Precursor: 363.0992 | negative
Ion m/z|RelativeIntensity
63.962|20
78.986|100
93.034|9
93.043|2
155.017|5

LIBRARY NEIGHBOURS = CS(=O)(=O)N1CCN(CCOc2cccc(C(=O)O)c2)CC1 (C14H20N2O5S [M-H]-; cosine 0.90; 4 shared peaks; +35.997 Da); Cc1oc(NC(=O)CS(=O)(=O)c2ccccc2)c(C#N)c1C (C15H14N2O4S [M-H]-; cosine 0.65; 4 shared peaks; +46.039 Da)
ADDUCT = [M-H]-
NEUTRAL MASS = 364.1068
FORMULA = C15H19F3N2O3S
FRAGMENTS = 93.034 C6H5O-, 78.986 CH3O2S-, 63.962 O2S-
SMILES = CS(=O)(=O)c1ccccc1C(=O)NC1CCN(CC(F)(F)F)CC1
NAME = 2-methanesulfonyl-N-[1-(2,2,2-trifluoroethyl)piperidin-4-yl]benzamide
INSTRUMENT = Bruker timsTOF Pro 2
COLLISION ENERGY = 60 eV
CCS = 188.7
